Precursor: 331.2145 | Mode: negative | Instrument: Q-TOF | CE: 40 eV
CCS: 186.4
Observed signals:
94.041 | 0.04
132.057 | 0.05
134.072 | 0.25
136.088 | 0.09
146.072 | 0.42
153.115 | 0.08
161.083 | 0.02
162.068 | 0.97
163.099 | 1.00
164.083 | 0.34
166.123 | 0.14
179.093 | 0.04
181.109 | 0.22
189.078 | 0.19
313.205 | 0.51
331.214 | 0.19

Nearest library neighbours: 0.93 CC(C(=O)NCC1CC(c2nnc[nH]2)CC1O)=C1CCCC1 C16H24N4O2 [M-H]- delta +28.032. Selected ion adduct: [M-H]-. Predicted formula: C18H28N4O2. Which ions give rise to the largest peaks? 313.205 C18H25N4O-; 164.083 C8H10N3O-; 163.099 C8H11N4-; 162.068 C8H8N3O-; 146.072 C8H8N3-. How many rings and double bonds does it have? 7. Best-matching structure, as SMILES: CC1(C)CCC(=CC(=O)NCC2CC(c3nnc[nH]3)CC2O)CC1.
